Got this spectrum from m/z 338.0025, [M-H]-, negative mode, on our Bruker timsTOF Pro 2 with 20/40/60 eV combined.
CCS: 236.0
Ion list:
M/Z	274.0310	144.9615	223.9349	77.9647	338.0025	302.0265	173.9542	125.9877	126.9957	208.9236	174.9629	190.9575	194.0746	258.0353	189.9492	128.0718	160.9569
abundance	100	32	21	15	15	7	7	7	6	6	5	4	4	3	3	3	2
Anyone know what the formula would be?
C12H15Cl2NO4S
Which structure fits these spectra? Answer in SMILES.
CC(C)CC(NS(=O)(=O)c1c(Cl)cccc1Cl)C(=O)O
Common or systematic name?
2-(2,6-dichlorobenzenesulfonamido)-4-methylpentanoic acid
